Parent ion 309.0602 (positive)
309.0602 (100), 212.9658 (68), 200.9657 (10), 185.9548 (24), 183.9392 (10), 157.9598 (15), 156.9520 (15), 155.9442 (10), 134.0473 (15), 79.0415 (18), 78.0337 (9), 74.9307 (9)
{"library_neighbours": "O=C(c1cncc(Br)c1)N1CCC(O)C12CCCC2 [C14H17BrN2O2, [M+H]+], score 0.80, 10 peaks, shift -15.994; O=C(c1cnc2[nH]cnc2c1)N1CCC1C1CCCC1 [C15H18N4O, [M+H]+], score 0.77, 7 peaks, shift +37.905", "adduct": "[M+H]+", "formula": "C14H17BrN2O", "fragments": "212.9658 C7H6BrN2O+, 185.9548 C6H5BrNO+, 157.9598 C5H5BrN+, 134.0473 C7H6N2O+, 79.0415 C5H5N+", "smiles": "O=C(NCCC1=CCCCC1)c1cncc(Br)c1", "instrument": "Orbitrap ID-X, MSn scans merged into one pseudo-MS2", "collision_energy": "merged NCE 20/40/45/60"}
